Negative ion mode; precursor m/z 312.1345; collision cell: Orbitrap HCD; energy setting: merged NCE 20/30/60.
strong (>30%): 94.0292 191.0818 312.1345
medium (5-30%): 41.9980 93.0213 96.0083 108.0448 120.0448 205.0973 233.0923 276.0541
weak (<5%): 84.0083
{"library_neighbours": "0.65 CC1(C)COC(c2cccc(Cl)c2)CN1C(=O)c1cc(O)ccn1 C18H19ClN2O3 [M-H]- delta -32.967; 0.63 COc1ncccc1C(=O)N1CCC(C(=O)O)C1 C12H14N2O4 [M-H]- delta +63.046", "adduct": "[M-H]-", "candidate_formulas": "C12H28ClN3S2 (+1.5 ppm), C17H19N3O3 (-2.8 ppm), C10H24N3O6P (+4.8 ppm); 17 CHNOPSFCl formulas within 5 ppm", "formula": "C17H19N3O3", "fragments": "205.0973 C11H13N2O2-; 191.0818 C10H11N2O2-; 94.0292 C5H4NO-; 93.0213 C5H3NO-; 41.9980 CNO-", "groups": "amide; alcohol; pyridine", "smiles": "O=C(NCC(O)c1ccccn1)c1ccnc(OCC2CC2)c1"}
